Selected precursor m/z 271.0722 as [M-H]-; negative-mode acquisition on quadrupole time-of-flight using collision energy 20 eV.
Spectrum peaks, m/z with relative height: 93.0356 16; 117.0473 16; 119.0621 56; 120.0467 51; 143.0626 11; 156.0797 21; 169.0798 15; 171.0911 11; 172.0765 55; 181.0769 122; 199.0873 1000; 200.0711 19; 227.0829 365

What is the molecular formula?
C14H12N2O4
Putative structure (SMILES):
O=C(O)C1c2ccoc2CCN1C(=O)c1ccccn1
